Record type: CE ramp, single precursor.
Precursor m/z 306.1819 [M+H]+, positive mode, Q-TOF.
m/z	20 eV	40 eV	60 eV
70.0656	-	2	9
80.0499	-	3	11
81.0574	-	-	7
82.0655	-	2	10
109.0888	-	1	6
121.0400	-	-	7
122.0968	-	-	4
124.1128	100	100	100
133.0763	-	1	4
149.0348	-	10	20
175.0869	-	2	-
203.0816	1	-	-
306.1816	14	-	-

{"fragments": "149.0348 C7H5N2O2+, 124.1128 C8H14N+, 82.0655 C5H8N+, 80.0499 C5H6N+", "formula": "C16H23N3O3", "smiles": "COC(=O)c1[nH]c(C)cc1NC(=O)C(C1CC1)N1CCCC1"}
